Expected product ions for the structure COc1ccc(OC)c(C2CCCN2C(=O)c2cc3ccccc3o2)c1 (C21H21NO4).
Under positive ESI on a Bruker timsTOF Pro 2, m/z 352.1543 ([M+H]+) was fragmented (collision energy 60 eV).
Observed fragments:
mass|height (%)|label
77.0387|4|C6H5+
89.0388|44|C7H5+
91.0546|10|C7H7+
105.0702|4|C8H9+
115.0548|4|C9H7+
117.0702|4|C9H9+
121.0654|12|C8H9O+
133.0654|5|C9H9O+
145.0291|100|C9H5O2+
160.0884|4|C11H12O+
161.0605|14|C10H9O2+
176.0833|4|C11H12O2+
